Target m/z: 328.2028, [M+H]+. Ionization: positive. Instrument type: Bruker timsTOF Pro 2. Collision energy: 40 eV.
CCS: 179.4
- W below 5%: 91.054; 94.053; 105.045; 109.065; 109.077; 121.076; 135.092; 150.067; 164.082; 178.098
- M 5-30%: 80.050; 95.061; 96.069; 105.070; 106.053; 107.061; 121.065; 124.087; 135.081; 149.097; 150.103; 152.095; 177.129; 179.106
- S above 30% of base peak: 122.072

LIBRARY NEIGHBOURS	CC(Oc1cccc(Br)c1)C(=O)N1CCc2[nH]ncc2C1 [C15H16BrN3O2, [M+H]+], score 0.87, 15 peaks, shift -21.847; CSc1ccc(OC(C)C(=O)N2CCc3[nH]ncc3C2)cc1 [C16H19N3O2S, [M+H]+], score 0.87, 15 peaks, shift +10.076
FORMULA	C19H25N3O2
SMILES	Cc1ccc(C(C)C)c(OC(C)C(=O)N2CCc3[nH]ncc3C2)c1
